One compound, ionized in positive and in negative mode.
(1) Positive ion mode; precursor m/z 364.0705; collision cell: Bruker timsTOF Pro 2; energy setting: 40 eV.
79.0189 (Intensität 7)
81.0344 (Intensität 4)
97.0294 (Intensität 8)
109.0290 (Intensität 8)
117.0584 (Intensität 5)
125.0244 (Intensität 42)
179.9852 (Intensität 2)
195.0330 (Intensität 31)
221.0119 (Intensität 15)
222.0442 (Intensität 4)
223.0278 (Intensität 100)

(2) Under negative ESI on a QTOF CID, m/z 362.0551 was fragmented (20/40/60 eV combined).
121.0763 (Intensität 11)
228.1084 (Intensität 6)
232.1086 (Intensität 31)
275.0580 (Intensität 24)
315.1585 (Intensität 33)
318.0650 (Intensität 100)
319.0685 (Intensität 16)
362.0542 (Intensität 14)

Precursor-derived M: 363.0632 from 364.0705 as [M+H]+, 363.0624 from 362.0551 as [M-H]-.
FORMULA: C16H14ClN3O5
FRAGMENTS: from the [M-H]- precursor, 318.0650 C15H13ClN3O3-; 275.0580 C14H12ClN2O2-
SMILES: O=C(O)c1ccc(CNC(=O)c2cc(N3CCNC3=O)ccc2Cl)o1
